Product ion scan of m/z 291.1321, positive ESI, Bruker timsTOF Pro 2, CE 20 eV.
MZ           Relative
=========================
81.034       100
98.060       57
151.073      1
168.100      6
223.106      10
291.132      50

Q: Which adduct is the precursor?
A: [M+H]+
Q: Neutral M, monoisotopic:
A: 290.1242
Q: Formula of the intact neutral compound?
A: C13H17F3N2O2
Q: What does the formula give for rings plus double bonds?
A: 5
Q: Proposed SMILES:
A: C1CCC(NC(=O)NCc2ccco2)CC1C(F)(F)F
